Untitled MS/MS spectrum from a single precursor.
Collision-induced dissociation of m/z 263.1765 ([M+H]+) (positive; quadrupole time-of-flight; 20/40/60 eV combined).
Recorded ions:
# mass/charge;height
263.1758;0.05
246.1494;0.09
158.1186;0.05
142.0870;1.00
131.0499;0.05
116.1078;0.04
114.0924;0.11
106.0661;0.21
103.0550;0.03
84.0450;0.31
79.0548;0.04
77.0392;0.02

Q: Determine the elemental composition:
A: C15H22N2O2
Q: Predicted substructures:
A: amide; primary amine; benzene ring; morpholine
Q: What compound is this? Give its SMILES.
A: C1(C)COC(C)CN1C(=O)CC(N)c1ccccc1
Q: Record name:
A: 3-amino-1-(2,5-dimethylmorpholin-4-yl)-3-phenylpropan-1-one
